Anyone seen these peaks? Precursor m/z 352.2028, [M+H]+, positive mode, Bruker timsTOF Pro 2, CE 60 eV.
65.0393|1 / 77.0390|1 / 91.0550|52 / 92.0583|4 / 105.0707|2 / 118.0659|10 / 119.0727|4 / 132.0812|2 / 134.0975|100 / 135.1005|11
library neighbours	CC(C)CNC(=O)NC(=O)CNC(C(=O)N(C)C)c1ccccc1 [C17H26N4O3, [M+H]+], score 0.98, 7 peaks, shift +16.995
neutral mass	351.1947
formula	C21H25N3O2
fragments	134.0975 C9H12N+; 118.0659 C8H8N+; 91.0550 C7H7+
smiles	CN(C)C(C(=O)NC1CCN(Cc2ccccc2)C1=O)c1ccccc1
